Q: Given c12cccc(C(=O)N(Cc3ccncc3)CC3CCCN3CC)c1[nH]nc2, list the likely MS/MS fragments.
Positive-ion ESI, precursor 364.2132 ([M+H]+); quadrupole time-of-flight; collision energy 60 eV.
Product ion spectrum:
**Big peaks** 84.0814 [C5H10N+], 90.0346 [C6H4N+], 112.1131 [C7H14N+], 117.0457 [C7H5N2+], 145.0408 [C8H5N2O+]
**Mid-size peaks** 98.0970 [C6H12N+], 107.0612 [C6H7N2+]
**Small peaks** 80.0501 [C5H6N+], 82.0660 [C5H8N+], 108.0686 [C6H8N2+]
Collision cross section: 187.8
